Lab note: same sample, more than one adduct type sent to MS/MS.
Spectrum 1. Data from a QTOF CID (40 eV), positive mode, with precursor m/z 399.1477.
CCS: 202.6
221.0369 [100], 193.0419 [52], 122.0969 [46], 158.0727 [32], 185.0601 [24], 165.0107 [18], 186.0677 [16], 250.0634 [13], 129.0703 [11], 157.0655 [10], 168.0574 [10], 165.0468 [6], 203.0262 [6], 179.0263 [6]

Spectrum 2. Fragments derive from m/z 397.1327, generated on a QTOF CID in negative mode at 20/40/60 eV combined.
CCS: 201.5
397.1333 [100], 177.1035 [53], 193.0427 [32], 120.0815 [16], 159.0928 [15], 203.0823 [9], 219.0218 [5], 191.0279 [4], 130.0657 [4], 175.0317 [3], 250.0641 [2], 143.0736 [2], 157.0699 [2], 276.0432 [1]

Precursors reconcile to 398.1404 from 399.1477 as [M+H]+; 398.1400 from 397.1327 as [M-H]-.
FORMULA	C22H23ClN2O3
FRAGMENTS	from the [M+H]+ precursor, 221.0369 C12H10ClO2+; 193.0419 C11H10ClO+; 185.0601 C12H9O2+; 165.0107 C9H6ClO+; 122.0969 C8H12N+
SMILES	C1CC2(CC2C(=O)NCC(=O)Nc2c(C)cccc2C)c2cc(Cl)ccc2O1
